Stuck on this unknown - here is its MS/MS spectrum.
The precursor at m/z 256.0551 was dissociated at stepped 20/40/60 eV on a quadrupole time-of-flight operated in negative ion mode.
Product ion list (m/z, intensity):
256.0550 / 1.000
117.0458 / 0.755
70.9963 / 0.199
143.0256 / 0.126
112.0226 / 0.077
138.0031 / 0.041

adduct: [M-H]-
neutral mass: 257.0623
precursor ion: C13H10N3OS-
fragments: 143.0256 C8H3N2O-; 138.0031 C6H4NOS-; 117.0458 C7H5N2-; 112.0226 C5H6NS-
formula: C13H11N3OS
rdbe: 10
groups: amide; nitrile; benzene ring; thiazole
smiles: c1(C)nc(CC(=O)Nc2ccc(C#N)cc2)cs1
